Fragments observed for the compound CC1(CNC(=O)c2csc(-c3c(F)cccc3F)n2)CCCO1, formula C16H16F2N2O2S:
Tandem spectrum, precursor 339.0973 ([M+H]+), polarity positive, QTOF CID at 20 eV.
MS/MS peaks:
99.081, 14
223.999, 18
241.025, 100
321.087, 4
339.098, 49
